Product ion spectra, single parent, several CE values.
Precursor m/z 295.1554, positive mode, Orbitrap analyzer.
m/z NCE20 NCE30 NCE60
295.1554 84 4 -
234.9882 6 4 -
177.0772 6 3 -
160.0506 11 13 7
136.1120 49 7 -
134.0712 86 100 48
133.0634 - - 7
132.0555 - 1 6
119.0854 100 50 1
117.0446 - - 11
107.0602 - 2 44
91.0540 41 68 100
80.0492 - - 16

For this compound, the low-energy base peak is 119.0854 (C9H11+) and the high-energy base peak is 91.0540 (C7H7+).
ADDUCT: [M+H]+
FORMULA: C17H18N4O
SMILES: CC(CNC(=O)Nc1ccc2[nH]ncc2c1)c1ccccc1
